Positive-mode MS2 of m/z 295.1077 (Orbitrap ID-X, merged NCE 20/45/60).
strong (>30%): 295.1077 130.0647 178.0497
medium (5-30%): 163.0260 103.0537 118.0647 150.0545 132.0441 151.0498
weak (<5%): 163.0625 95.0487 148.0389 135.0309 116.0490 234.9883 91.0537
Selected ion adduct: [M+H]+
Formulas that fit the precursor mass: C17H14N2O3 (-0.1 ppm), C10H14N8OS (-2.4 ppm), C12H15ClN6O (+2.8 ppm), C12H14F4N2O2 (+4.4 ppm); 20 CHNOPSFCl formulas within 5 ppm
Proposed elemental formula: C17H14N2O3
Putative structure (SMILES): c12ccccc1N1C(=O)c3cc(OC)c(O)cc3N=CC1C2
